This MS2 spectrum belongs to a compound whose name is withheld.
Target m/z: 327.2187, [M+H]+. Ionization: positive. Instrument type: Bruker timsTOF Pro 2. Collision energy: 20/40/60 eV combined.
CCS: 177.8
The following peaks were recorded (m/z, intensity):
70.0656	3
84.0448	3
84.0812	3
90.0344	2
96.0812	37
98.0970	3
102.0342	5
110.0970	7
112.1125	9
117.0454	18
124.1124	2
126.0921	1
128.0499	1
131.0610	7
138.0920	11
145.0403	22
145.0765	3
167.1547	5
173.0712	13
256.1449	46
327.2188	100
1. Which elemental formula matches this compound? C19H26N4O
2. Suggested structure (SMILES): N#Cc1cccc(NC(=O)CCN2CCC(N3CCCC3)CC2)c1
